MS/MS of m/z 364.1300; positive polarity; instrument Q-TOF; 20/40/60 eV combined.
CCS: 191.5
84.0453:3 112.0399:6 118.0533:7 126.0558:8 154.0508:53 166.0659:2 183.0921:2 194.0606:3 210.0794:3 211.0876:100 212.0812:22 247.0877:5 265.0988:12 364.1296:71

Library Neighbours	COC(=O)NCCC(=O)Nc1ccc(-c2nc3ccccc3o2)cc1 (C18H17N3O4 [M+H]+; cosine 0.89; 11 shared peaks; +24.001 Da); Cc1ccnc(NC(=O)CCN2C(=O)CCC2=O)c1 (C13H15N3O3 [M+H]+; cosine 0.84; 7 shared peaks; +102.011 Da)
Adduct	[M+H]+
Candidate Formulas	C20H17N3O4 (+2.3 ppm), C9H23ClFN7O3S (-7.8 ppm), C12H24ClF2N3O3S (+8.9 ppm); 95 CHNOPSFCl formulas within 10 ppm
Formula	C20H17N3O4
Precursor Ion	C20H18N3O4+
Smiles	c1(NC(=O)CCN2C(=O)CCC2=O)ccc(-c2nc3ccccc3o2)cc1
Name	N-[4-(1,3-benzoxazol-2-yl)phenyl]-3-(2,5-dioxopyrrolidin-1-yl)propanamide
